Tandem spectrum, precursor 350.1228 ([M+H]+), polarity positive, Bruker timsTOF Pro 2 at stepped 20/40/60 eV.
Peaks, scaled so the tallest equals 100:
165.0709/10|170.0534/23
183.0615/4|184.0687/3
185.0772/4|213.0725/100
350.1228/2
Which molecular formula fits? C18H20FNO3S
Structural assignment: CCS(=O)(=O)CCNC(=O)c1ccc(-c2ccc(C)cc2)cc1F
